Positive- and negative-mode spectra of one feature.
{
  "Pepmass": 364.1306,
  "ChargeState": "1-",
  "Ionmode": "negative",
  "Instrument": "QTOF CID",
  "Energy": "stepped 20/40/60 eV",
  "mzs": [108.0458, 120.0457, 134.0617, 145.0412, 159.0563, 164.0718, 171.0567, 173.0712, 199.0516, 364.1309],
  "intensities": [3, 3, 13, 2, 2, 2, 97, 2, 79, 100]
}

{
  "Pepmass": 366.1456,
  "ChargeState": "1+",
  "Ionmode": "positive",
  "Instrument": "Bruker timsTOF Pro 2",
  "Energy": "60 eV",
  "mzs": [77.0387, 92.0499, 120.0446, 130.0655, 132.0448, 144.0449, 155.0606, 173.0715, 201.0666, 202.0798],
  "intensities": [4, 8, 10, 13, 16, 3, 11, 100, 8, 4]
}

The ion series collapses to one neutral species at 365.1379 from 364.1306 as [M-H]-; 365.1383 from 366.1456 as [M+H]+.
Question: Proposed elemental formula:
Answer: C20H19N3O4
Question: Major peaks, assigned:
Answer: from the [M-H]- precursor, 199.0516 C11H7N2O2-, 171.0567 C10H7N2O-, 134.0617 C8H8NO-, 108.0458 C6H6NO-
Question: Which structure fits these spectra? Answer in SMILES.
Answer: O=C(CCc1nc2ccccc2c(=O)[nH]1)Nc1ccc2c(c1)OCCCO2
